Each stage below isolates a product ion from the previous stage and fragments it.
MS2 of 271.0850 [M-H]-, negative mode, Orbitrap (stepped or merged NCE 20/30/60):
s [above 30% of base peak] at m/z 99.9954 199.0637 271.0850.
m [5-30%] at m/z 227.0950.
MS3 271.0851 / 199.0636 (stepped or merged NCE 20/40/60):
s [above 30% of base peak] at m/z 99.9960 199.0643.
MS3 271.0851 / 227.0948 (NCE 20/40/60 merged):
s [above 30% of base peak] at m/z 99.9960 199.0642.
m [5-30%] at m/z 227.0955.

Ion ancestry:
C12H16ClN2O3-, minus C3H4O2 gives C9H12ClN2O-
C12H16ClN2O3-, minus CO2 gives C11H16ClN2O-
1. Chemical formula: C12H17ClN2O3
2. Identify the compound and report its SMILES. CCn1cc(Cl)cc1C(=O)NC(C(=O)O)C(C)C
